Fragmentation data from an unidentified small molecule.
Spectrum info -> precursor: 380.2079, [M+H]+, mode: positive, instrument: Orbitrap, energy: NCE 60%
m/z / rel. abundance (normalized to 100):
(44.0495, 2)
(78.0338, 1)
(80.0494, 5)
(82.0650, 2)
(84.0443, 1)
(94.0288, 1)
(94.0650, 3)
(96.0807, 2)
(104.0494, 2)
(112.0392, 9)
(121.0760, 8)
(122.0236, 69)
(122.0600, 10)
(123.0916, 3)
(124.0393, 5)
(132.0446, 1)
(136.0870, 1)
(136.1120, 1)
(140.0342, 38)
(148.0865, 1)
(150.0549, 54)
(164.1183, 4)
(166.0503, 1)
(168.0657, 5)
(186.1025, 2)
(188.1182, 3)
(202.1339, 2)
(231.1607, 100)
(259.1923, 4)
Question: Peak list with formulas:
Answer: 231.1607 C13H19N4+; 150.0549 C8H8NO2+; 122.0600 C7H8NO+; 122.0236 C6H4NO2+; 121.0760 C7H9N2+
Question: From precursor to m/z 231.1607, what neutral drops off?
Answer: C8H7NO2
Question: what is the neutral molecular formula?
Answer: C21H25N5O2
Question: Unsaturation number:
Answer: 12
Question: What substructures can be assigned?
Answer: amide, pyridine, pyrrolidine
Question: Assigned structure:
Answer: CCOc1ncccc1C(=O)N1CC2CN(c3ccc(C4CC4)nn3)CC2C1
